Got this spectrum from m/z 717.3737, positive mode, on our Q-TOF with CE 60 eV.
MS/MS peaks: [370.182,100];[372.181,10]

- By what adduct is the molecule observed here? [2M+Na]+
- Formula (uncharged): C20H29NO2S
- How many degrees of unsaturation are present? 7
